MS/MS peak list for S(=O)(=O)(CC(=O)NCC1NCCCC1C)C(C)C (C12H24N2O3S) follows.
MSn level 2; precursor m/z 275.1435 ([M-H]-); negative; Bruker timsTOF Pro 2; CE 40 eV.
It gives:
{mz:63.963 int:10 O2S-; mz:78.987 int:100 CH3O2S-; mz:107.061 int:27 C6H7N2-; mz:121.030 int:2; mz:121.035 int:5 C4H9O2S-; mz:153.103 int:18 C8H13N2O-; mz:167.119 int:7 C9H15N2O-; mz:169.134 int:54 C9H17N2O-}
